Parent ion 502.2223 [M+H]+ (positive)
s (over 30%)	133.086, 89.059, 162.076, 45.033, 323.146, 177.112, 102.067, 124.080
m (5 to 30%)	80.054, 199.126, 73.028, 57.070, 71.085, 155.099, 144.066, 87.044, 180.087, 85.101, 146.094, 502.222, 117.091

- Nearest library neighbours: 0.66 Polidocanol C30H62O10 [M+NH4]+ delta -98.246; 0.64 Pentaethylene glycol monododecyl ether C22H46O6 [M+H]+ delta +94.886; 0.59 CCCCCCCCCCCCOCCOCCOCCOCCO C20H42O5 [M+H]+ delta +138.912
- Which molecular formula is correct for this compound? C18H35N3O13
- Any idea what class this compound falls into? Organic oxygen compounds > Organooxygen compounds > Carbohydrates and carbohydrate conjugates
- In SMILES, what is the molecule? NC1C(OC2C(CO)OC(OC3C(CO)OC(O)C(N)C3O)C(N)C2O)OC(CO)C(O)C1O
- Identify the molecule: D-Glucosaminide
- Organisms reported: Mycosphaerella pinodes
- Which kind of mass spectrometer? Orbitrap ID-X
- Energy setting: 15% (normalized)
